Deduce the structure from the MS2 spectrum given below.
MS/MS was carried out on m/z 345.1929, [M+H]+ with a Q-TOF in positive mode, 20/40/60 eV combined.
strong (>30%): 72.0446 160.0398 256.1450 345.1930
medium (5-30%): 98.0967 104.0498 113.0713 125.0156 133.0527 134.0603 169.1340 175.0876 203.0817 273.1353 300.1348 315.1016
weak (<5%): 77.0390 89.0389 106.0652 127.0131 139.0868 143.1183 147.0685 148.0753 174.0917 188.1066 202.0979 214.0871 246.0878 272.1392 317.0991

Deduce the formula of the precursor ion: C18H25N4O3+
Any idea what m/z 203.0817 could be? C11H11N2O2+
Which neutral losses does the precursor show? C2H7N (dimethylamine or ethylamine) to 300.1348
Candidate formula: C18H24N4O3
What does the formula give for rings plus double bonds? 9
Substructure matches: amide; urea; pyridine; piperazine; furan
Putative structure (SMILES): Cc1ccc2oc(C(=O)N3CCN(C(=O)N(C)C)CC3(C)C)cc2n1
